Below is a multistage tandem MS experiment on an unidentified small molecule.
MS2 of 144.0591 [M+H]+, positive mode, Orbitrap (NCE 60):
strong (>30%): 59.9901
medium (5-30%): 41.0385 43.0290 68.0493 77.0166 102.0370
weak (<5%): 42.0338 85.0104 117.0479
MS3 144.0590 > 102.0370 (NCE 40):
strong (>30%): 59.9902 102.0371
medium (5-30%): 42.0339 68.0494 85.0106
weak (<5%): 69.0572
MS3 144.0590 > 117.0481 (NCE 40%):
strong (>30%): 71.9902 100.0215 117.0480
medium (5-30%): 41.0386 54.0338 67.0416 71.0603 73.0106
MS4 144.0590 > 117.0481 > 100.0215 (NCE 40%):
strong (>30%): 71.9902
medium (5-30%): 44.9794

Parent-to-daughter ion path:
C5H10N3S+ -(CH2N2)-> C4H8NS+
C5H10N3S+ -(CHN)-> C4H9N2S+ -(H3N)-> C4H6NS+
{"formula": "C5H9N3S", "smiles": "N#CCCCSC(=N)N", "name": "Kevetrin"}
